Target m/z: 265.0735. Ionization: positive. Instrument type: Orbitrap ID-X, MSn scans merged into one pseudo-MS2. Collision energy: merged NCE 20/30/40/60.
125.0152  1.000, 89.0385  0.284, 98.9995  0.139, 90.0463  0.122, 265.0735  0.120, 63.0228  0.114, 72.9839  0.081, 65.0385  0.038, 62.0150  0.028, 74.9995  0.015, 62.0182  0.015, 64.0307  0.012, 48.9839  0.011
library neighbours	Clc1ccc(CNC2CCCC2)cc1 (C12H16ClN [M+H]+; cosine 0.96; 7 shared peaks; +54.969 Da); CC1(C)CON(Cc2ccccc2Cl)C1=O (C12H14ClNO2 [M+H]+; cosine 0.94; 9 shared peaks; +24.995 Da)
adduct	[M+H]+
neutral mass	264.0666
candidate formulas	C12H13N2O3P (-0.6 ppm), C13H13ClN2O2 (-1.3 ppm), C10H16O6S (-2.0 ppm), C7H13F4N2O2P (+4.3 ppm); 18 CHNOPSFCl formulas within 5 ppm
formula	C13H13ClN2O2
fragments	125.0152 C7H6Cl+, 90.0463 C7H6+, 89.0385 C7H5+
diagnostic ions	125.0152 = chlorobenzyl
smiles	Cc1nn(Cc2ccccc2Cl)c(C)c1C(=O)O
